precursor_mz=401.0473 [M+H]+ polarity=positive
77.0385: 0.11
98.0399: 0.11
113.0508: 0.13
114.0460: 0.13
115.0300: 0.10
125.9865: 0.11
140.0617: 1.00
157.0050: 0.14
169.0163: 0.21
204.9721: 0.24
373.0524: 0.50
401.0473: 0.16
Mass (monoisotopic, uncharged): 400.0408. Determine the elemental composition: C15H14ClFN4O4S. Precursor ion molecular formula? C15H15ClFN4O4S+. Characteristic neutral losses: CO (carbon monoxide) to 373.0524. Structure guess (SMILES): Fc1cnc(N2CCN(S(=O)(=O)c3ccc(OC)c(Cl)c3)CC2=O)nc1. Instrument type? Orbitrap ID-X, MSn scans merged into one pseudo-MS2. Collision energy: NCE 20/30/40/60 merged.
